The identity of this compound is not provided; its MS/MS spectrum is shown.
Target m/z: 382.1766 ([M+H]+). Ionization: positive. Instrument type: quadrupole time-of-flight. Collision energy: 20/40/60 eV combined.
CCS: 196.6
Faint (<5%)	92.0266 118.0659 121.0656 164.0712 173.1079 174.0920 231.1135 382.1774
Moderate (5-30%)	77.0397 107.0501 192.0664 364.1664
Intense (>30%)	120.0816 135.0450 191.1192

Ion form [M+H]+; neutral M computed as 382.1766 - 1.0073 = 381.1693.
Formula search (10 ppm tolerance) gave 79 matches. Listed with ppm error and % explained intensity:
C12H25FN7O4P +0.9 ppm, 98%
C21H23N3O4 +1.2 ppm, 97%
C18H24FN3O5 -1.8 ppm, 100%
C19H28NO5P -3.1 ppm, 99%
C15H24N7O3P +3.9 ppm, 100%
Rather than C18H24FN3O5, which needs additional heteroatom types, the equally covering C21H23N3O4 is selected (+1.2 ppm, RDBE 12).
Can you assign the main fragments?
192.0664 C10H10NO3+, loss of C11H14N2O
191.1192 C11H15N2O+, loss of C10H9NO3
135.0450 C8H7O2+, loss of C13H17N3O2; methylenedioxybenzyl or methoxybenzoyl
120.0816 C8H10N+, loss of C13H14N2O4
107.0501 C7H7O+, loss of C14H17N3O3
Each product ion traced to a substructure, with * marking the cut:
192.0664 *C(=O)CNC(=O)c1cccc(OC)c1
191.1192 *NC1CC(C)N(c2ccccc2)C1=O
135.0450 *C(=O)c1cccc(OC)c1
120.0816 *C(C)N(*)c1ccccc1
Conclusion: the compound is COc1cccc(C(=O)NCC(=O)NC2CC(C)N(c3ccccc3)C2=O)c1, formula C21H23N3O4.
